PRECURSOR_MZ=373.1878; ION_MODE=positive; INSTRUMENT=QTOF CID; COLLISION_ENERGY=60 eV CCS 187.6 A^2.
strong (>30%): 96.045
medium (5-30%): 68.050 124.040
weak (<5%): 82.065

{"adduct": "[M+H]+", "formula": "C19H24N4O4", "smiles": "C1CC2CN(C(=O)c3oc(C)nc3C)CC2N(C(=O)c2oc(C)nc2C)C1"}
